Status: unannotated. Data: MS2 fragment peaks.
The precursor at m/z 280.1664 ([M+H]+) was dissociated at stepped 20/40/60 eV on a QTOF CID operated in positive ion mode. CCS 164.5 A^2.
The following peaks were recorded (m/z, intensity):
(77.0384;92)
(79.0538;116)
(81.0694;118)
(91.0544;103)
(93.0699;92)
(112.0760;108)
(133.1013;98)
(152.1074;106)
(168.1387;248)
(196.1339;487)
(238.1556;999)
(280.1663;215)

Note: [M+H]+ assumed; M = 280.1664 - 1.0073 = 279.1591 Da.
My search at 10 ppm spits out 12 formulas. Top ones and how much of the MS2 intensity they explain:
C11H22FN3O4 -1.1 ppm, 57%
C14H21N3O3 +3.0 ppm, 100%
C9H22ClN7O +6.0 ppm, 67%
C8H22N7O2P +6.7 ppm, 92%
The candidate C14H21N3O3 wins on explained fragment intensity; error +3.0 ppm, RDBE 6.
Given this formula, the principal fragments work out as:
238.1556 C12H20N3O2+, loss of C2H2O
196.1339 C11H18NO2+, loss of C3H4N2O
168.1387 C10H18NO+, loss of C4H4N2O2
152.1074 C9H14NO+, loss of C5H8N2O2
133.1013 C10H13+, loss of C4H9N3O3
112.0760 C6H10NO+, loss of C8H12N2O2
91.0544 C7H7+, loss of C7H15N3O3
81.0694 C6H9+, loss of C8H13N3O3
79.0538 C6H7+, loss of C8H15N3O3
Note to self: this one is Cc1nc(C(=O)N2CCCC(C3CCOCC3)C2)no1, C14H21N3O3.
